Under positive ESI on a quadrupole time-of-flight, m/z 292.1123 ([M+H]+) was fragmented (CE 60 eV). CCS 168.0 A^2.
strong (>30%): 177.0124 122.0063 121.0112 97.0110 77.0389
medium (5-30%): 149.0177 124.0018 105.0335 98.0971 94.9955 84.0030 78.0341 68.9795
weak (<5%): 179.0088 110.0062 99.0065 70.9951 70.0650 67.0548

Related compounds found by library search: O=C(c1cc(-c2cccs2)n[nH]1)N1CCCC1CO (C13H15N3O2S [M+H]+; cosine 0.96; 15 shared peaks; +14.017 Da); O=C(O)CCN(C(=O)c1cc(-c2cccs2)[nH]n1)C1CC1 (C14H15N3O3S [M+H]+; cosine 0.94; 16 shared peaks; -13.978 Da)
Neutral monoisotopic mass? 291.1041
Give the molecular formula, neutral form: C14H17N3O2S
Formula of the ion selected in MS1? C14H18N3O2S+
What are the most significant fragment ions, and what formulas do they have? 177.0124 C8H5N2OS+; 98.0971 C6H12N+; 77.0389 C6H5+
Suggested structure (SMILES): CN(C(=O)c1cc(-c2cccs2)n[nH]1)C1CCCC1O
Give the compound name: N-[(1R,2R)-2-hydroxycyclopentyl]-N-methyl-3-(thiophen-2-yl)-1H-pyrazole-5-carboxamide
